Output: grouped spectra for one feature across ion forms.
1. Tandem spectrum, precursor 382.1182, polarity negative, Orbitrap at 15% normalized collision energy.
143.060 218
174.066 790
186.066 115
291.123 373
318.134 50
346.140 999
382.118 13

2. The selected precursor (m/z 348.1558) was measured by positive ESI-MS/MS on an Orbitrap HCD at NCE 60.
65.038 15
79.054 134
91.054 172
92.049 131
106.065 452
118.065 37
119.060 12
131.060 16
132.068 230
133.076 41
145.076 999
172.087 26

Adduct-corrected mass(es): 347.1488 from 382.1182 as [M+Cl]-; 347.1485 from 348.1558 as [M+H]+.
Formula: C18H17N7O
Fragments: from the [M+Cl]- precursor, 346.140 C18H16N7O-, 143.060 C9H7N2-
Class: Benzene and substituted derivatives / Phenylacetamides
Smiles: O=C(NCCc1nc2ccccc2[nH]1)C(c1ccccc1)n1cnnn1
